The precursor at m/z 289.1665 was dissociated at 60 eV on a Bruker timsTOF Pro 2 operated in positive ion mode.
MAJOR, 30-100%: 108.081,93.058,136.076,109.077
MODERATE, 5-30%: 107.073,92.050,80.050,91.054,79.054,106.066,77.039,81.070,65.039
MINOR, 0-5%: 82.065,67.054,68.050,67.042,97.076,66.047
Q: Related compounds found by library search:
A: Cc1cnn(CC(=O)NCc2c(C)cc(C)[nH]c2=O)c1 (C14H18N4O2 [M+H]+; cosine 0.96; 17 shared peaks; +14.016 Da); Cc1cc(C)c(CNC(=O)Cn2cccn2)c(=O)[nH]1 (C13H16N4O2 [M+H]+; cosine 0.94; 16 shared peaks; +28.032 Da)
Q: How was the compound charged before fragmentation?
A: [M+H]+
Q: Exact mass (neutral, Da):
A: 288.1586
Q: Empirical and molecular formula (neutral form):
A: C15H20N4O2
Q: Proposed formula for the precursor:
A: C15H21N4O2+
Q: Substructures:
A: amide, pyridine, pyrazole
Q: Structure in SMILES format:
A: Cc1cc(C)n(CC(=O)NCc2c(C)cc(C)[nH]c2=O)n1
Q: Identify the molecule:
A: 2-(3,5-dimethyl-1H-pyrazol-1-yl)-N-[(4,6-dimethyl-2-oxo-1,2-dihydropyridin-3-yl)methyl]acetamide
